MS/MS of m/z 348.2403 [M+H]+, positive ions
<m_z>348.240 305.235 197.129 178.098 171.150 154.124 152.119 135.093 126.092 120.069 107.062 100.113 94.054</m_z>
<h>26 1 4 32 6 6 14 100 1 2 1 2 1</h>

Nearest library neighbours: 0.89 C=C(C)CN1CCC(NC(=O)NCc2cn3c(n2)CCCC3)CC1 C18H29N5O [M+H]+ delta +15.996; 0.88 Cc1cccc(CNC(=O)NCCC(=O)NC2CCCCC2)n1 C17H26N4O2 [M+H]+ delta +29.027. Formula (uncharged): C18H29N5O2. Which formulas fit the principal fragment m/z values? 178.098 C9H12N3O+; 171.150 C9H19N2O+; 154.124 C9H16NO+; 152.119 C8H14N3+; 135.093 C8H11N2+. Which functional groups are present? amide, urea, imidazole. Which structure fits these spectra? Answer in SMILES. O=C(NCCC(=O)N1CCCCCC1)NCc1cn2c(n1)CCCC2. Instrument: Bruker timsTOF Pro 2. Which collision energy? stepped 20/40/60 eV. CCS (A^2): 188.8.
